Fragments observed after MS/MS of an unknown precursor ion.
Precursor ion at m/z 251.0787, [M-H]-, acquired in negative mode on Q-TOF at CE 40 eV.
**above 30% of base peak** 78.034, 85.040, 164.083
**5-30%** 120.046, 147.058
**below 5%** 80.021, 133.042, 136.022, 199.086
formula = C10H12N4O4
groups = carboxylic acid; amide; urea; pyridine
smiles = c1cc(C(=O)O)nc(C(=O)NCCNC(N)=O)c1
